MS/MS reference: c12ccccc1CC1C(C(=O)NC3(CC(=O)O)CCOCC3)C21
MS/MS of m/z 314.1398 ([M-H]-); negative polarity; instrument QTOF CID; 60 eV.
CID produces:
{{172.086, 13},{172.078, 100},{158.079, 9},{129.073, 15},{127.053, 4}}
CCS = 184.3
